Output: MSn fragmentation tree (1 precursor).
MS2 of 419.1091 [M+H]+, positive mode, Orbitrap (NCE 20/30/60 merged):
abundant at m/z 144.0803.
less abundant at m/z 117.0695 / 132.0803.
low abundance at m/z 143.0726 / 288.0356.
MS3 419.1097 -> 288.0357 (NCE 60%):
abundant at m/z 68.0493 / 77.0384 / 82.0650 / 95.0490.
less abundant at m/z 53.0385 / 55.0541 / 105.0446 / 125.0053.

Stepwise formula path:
C20H23N2O4S2+ -(C9H9N)-> C11H14NO4S2+
FORMULA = C20H22N2O4S2
SMILES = O=S1(=O)CC(NCCc2c[nH]c3ccccc23)C(S(=O)(=O)c2ccccc2)C1
